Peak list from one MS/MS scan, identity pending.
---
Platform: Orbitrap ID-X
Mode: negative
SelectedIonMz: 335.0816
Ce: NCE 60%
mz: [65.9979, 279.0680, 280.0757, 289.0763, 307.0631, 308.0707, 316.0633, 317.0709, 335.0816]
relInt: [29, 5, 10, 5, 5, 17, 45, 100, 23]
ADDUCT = [M-H]-
FORMULA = C22H12N2O2
SMILES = N#Cc1cc2ccccc2c(-c2c(O)c(C#N)cc3ccccc23)c1O
